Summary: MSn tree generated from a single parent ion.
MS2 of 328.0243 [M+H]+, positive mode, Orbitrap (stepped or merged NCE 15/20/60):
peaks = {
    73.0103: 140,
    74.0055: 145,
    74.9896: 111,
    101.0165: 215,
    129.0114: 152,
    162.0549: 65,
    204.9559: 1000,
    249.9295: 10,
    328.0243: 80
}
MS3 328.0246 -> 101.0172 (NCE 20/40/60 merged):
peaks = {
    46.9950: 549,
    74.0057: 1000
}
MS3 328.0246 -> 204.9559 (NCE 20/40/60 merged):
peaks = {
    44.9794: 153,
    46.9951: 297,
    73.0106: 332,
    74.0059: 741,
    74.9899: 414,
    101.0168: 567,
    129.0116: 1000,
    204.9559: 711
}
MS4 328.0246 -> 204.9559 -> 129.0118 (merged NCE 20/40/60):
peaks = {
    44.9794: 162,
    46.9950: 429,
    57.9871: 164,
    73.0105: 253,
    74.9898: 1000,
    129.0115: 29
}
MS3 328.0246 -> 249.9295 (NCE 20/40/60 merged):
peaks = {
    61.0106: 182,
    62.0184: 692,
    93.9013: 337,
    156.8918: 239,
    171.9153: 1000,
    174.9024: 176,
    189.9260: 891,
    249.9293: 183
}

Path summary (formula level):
C12H14N3O2S3+ -(C7H9NO)-> C5H5N2OS3+
Molecular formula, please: C12H13N3O2S3. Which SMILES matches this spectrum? COc1ccc(NC(=O)CSc2nnc(SC)s2)cc1.
